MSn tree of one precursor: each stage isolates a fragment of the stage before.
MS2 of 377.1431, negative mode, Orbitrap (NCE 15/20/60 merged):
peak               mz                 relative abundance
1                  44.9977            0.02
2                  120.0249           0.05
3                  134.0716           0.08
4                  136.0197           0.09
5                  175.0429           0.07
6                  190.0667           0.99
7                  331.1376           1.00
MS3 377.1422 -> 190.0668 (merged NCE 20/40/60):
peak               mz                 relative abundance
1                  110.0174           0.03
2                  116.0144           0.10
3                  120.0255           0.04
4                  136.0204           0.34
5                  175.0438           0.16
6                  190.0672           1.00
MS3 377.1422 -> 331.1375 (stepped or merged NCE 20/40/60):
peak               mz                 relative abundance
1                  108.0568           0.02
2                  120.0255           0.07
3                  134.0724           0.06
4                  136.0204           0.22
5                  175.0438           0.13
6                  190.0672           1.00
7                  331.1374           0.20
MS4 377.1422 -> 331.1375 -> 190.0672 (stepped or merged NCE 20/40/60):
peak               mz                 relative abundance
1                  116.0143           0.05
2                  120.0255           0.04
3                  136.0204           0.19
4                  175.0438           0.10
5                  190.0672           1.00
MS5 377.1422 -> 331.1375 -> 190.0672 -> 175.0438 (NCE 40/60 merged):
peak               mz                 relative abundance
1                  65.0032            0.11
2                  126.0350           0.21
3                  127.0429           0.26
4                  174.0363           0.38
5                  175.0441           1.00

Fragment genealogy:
C18H19F2N4O3- -(CH2O2)-> C17H17F2N4O- -(C6H8FN3)-> C11H9FNO- -(CH3)-> C10H6FNO-
Which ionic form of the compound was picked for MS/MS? [M+HCOO]-. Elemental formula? C17H18F2N4O. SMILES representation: n1nc(C)ccc1N1CCCC(C(=O)Nc2ccc(F)cc2F)C1.
